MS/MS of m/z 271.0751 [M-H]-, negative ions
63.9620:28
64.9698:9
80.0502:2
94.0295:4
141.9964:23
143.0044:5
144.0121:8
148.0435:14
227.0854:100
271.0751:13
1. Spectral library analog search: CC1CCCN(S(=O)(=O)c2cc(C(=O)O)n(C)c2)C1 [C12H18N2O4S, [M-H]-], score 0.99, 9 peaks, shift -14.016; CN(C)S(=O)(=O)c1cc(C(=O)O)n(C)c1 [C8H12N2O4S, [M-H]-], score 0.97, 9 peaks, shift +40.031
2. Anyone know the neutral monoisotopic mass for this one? 272.0831
3. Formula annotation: C11H16N2O4S
4. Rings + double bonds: 5
5. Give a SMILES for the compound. Cn1cc(S(=O)(=O)N2CCCCC2)cc1C(=O)O
6. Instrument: Orbitrap ID-X
7. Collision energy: stepped or merged NCE 20/30/60
